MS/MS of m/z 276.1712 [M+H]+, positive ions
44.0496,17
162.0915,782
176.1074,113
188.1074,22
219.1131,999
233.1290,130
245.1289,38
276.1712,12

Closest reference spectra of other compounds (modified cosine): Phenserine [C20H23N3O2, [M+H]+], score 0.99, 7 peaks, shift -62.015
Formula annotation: C15H21N3O2
From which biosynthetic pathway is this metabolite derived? Alkaloids / Tryptophan alkaloids / Pyrroloindole alkaloids
Annotated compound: physostigmine
Compound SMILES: c12ccc(OC(=O)NC)cc1C1(C)CCN(C)C1N2C
Organisms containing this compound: Physostigma venenosum, Streptomyces griseofuscus and others
Instrument: Orbitrap ID-X
CE: NCE 20
